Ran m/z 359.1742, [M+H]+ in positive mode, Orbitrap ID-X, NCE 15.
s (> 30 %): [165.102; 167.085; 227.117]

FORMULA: C23H22N2O2
CLASS: Benzenoids > Benzene and substituted derivatives > Diphenylmethanes
GROUPS: amide, benzene ring
SMILES: c1cccc(C(C(=O)NNC(=O)CCc2ccccc2)c2ccccc2)c1
